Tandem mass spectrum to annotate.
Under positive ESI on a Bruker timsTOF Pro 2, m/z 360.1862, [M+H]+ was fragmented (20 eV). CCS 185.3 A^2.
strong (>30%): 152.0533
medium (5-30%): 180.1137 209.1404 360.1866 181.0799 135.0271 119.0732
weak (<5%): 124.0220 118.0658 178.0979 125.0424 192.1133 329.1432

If [M+H]+ is correct, the neutral compound is 360.1862 - 1.0073 = 359.1789 Da.
48 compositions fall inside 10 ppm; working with C18H25N5OS (+2.6 ppm; RDBE 9).
Peak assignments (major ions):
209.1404 C10H17N4O+, loss of C8H9NS
181.0799 C9H13N2S+, loss of C9H13N3O
180.1137 C9H14N3O+, loss of C9H12N2S
152.0533 C8H10NS+, loss of C10H16N4O
135.0271 C8H7S+, loss of C10H19N5O
124.0220 C6H6NS+, loss of C12H20N4O
119.0732 C8H9N+, loss of C10H17N4OS
Formula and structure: C18H25N5OS; CN1C(=O)CC(CNCc2cnc(C3CCC3)s2)C1c1cnn(C)c1
